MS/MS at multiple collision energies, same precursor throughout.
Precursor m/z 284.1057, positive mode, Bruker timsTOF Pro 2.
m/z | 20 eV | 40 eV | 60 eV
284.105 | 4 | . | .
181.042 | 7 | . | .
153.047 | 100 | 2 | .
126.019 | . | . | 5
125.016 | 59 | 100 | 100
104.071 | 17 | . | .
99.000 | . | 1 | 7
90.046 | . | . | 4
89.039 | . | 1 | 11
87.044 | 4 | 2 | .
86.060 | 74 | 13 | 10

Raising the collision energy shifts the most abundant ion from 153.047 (C9H10Cl+) to 125.016 (C7H6Cl+).
Question: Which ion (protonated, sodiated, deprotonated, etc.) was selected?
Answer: [M+H]+
Question: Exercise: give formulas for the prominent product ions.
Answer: 153.047 C9H10Cl+, 125.016 C7H6Cl+, 104.071 C4H10NO2+, 89.039 C7H5+, 86.060 C4H8NO+
Question: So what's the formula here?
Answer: C14H18ClNO3
Question: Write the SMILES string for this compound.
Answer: CC(Cc1cccc(Cl)c1)C(=O)NCCCC(=O)O
